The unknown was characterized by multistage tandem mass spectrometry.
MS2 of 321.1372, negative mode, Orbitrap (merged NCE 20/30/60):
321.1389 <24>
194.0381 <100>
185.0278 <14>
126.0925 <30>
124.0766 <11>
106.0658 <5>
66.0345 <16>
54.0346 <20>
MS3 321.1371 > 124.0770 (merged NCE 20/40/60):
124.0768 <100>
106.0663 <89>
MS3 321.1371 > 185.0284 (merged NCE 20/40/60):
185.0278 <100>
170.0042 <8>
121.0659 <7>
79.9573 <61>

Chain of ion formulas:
C17H22ClN2O2- -(C10H12ClNO)-> C7H10NO-
1. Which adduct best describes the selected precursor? [M-H]-
2. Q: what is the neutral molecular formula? C17H23ClN2O2
3. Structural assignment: C(C)C(NC(=O)N1C2CCC1C(CO)C2)c1ccc(Cl)cc1
